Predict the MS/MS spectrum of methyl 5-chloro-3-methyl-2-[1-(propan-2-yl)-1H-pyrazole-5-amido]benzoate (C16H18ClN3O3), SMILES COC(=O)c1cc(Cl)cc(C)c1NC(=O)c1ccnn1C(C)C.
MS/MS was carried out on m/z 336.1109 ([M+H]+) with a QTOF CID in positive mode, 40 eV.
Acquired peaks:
| m/z | rel. int. |
|---|---|
| 95.0242 | 999 |
| 133.0526 | 30 |
| 168.0219 | 42 |
| 194.0010 | 109 |
| 216.0321 | 22 |
| 262.0386 | 384 |
